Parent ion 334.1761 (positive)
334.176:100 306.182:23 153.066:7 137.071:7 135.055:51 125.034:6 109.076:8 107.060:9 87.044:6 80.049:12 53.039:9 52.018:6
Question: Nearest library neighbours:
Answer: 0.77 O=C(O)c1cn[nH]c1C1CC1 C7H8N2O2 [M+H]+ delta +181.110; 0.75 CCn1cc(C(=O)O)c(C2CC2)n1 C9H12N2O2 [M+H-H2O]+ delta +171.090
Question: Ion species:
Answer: [M+H]+
Question: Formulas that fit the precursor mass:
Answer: C17H23N3O4 (-0.1 ppm), C17H29ClFNS (-1.5 ppm), C10H23N9O2S (-2.2 ppm), C10H20FN9O3 (+4.5 ppm); 17 CHNOPSFCl formulas within 5 ppm
Question: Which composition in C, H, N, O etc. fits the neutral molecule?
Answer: C17H23N3O4
Question: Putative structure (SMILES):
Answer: n12c(C(=O)N3CCC(C4CCC(C(=O)O)O4)CC3)cnc1CCC2
Question: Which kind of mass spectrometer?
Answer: Orbitrap ID-X, MSn scans merged into one pseudo-MS2
Question: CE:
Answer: merged NCE 20/40/60
